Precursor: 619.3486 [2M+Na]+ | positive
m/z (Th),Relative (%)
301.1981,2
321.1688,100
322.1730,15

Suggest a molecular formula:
C17H22N4O
Give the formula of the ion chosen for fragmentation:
C34H44N8NaO2+
Which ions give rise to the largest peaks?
321.1688 C17H22N4NaO+
Which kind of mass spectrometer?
Bruker timsTOF Pro 2
Energy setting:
40 eV
CCS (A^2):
292.9
